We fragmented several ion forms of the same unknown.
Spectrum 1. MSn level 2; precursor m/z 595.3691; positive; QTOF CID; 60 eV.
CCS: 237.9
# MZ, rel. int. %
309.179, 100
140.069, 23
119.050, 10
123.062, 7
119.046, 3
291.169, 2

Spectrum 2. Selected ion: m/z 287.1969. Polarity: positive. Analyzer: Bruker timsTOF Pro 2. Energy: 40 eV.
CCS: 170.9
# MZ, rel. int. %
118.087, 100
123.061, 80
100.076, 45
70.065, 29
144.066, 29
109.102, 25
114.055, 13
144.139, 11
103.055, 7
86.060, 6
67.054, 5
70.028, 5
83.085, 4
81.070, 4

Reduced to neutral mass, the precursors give 286.1899 from 595.3691 as [2M+Na]+; 286.1896 from 287.1969 as [M+H]+.
What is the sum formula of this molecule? C14H26N2O4
For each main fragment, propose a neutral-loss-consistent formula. from the [2M+Na]+ precursor, 309.179 C14H26N2NaO4+, 140.069 C5H11NNaO2+
What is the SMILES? CC1(C)CCC(CNC(=O)N2CCOCC2CO)OC1
